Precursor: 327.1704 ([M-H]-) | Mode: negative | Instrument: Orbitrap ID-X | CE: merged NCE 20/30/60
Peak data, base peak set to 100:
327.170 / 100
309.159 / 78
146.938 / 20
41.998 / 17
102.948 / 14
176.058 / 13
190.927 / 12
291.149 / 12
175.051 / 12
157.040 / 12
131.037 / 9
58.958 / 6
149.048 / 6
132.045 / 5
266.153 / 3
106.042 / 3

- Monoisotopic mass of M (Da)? 328.1787
- Which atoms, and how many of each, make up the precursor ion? C19H23N2O3-
- Major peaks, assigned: 309.159 C19H21N2O2-, 176.058 C9H8N2O2-, 41.998 CNO-
- How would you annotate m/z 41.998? CNO-
- Losses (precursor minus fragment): H2O (water) to 309.159
- Key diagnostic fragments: 41.998 = cyanate
- Determine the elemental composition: C19H24N2O3
- Calc. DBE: 9
- Compound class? Benzenoids > Benzene and substituted derivatives > Benzoic acids and derivatives
- functional_groups: amide; phenol; alcohol; secondary amine; benzene ring
- Proper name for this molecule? labetalol
- Predicted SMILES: c1ccc(CCC(C)NCC(O)c2ccc(O)c(C(N)=O)c2)cc1
